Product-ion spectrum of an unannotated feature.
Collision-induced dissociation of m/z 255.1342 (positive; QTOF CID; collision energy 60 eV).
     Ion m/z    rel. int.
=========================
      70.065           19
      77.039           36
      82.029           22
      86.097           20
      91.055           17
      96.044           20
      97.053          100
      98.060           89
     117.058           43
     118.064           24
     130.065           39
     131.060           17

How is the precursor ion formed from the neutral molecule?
[M+H]+
How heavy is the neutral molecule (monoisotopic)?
254.1267
Formula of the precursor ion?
C12H19N2O4+
For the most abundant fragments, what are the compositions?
98.060 C5H8NO+, 97.053 C5H7NO+, 77.039 C6H5+
What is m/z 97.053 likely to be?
C5H7NO+
The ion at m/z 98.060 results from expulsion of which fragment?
C7H11NO3
State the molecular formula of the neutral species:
C12H18N2O4
Note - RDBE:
5
Does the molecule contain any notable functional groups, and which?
carboxylic acid; amide
Which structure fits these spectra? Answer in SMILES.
Cc1nc(C)c(C(=O)NC(C(=O)O)C(C)(C)C)o1
